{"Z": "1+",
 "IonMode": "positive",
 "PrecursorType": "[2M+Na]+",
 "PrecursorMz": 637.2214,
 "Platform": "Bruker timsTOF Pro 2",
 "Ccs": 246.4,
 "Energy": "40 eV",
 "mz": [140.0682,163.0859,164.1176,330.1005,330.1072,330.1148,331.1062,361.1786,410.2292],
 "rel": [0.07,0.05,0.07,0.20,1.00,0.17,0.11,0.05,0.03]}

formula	C12H19F2N3O2S
smiles	Cc1nn(CC(F)F)c(C)c1S(=O)(=O)N1CCCCC1
